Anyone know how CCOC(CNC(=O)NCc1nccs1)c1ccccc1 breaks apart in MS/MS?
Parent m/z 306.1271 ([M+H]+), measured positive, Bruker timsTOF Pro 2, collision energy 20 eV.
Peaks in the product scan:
strong (>30%): 115.033 [C4H7N2S+] 141.012 [C5H5N2OS+]
medium (5-30%): 120.081 [C8H10N+] 260.086 [C13H14N3OS+] 98.006 [C4H4NS+]
